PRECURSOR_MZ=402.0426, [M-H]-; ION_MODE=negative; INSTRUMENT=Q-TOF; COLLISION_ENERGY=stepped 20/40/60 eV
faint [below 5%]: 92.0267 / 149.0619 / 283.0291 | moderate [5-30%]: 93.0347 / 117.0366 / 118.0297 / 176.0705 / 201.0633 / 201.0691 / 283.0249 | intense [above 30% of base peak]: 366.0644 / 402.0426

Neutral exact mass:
403.0490
Assign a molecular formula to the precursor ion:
C19H14Cl2N3O3-
MS2 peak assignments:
366.0644 C19H13ClN3O3-; 283.0249 C15H8ClN2O2-; 176.0705 C10H10NO2-; 118.0297 C7H4NO-; 93.0347 C6H5O-
Give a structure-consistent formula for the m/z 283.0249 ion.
C15H8ClN2O2-
Neutral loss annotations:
ClH (hydrogen chloride) to 366.0644
Which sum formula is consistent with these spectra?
C19H15Cl2N3O3
Hydrogen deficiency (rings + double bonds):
13
Substructures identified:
amide, benzene ring, aryl chloride
Compound:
N-cyclopropyl-3-{[5-(2,4-dichlorophenyl)-1,3,4-oxadiazol-2-yl]methoxy}benzamide
Propose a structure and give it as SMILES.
c1cc(OCc2nnc(-c3ccc(Cl)cc3Cl)o2)cc(C(=O)NC2CC2)c1
